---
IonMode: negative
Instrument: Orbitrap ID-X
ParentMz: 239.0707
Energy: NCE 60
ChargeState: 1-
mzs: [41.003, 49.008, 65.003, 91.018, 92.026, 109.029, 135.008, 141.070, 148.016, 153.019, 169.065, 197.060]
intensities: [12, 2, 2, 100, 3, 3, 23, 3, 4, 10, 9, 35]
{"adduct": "[M-H]-", "formula": "C15H12O3", "fragments": "197.060 C13H9O2-; 169.065 C12H9O-; 135.008 C7H3O3-; 91.018 C6H3O-; 41.003 C2HO-", "rdbe": "10", "np_class": "Shikimates and Phenylpropanoids; Flavonoids", "groups": "ketone, phenol, benzene ring", "smiles": "c1cccc(C2CC(=O)c3ccc(O)cc3O2)c1", "name": "7-hydroxyflavanone", "reported_from": "Virola surinamensis, Zuccagnia punctata, Muntingia calabura, Dalbergia cochinchinensis and others"}
